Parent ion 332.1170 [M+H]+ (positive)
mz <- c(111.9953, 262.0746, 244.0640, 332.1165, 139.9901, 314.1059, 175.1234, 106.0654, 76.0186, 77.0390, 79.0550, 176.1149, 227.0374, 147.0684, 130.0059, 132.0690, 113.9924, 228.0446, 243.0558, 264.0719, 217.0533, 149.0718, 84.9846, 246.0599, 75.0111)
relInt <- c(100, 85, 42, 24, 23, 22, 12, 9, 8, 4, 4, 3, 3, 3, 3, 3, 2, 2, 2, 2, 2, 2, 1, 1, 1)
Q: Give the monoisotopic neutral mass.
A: 331.1088
Q: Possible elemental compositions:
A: C17H18ClN3O2 (+2.9 ppm), C12H24ClFNO4P (-5.5 ppm), C13H16F3N5S (+5.7 ppm), C9H19F2N5O4S (-8.6 ppm), C14H18FNO7 (+9.0 ppm); 57 CHNOPSFCl formulas within 10 ppm
Q: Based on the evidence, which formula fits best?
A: C17H18ClN3O2
Q: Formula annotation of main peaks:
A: 262.0746 C13H13ClN3O+; 244.0640 C13H11ClN3+; 111.9953 C5H3ClN+
Q: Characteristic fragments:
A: 77.0390 = phenyl
Q: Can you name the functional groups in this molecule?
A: amide, benzene ring, pyridine, aryl chloride
Q: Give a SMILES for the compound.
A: CCCC(=O)Nc1cccc(NC(=O)c2ccc(Cl)cn2)c1C
Q: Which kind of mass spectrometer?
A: Bruker timsTOF Pro 2
Q: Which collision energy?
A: stepped 20/40/60 eV
Q: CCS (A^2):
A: 174.5
